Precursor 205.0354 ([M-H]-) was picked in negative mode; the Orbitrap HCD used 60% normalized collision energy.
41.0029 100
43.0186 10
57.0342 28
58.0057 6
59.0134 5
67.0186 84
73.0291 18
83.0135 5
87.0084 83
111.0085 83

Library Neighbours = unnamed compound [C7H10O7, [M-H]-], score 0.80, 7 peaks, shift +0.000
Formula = C7H10O7
Fragments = 111.0085 C5H3O3-, 87.0084 C3H3O3-, 67.0186 C4H3O-, 57.0342 C3H5O-, 41.0029 C2HO-
Rdbe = 3
Class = Tricarboxylic acids and derivatives
Smiles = C(C(=O)O)C(O)(CC(=O)O)C(=O)OC
Name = 3-Hydroxy-3-(methoxycarbonyl)pentanedioic acid
Reported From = Citrus trifoliata
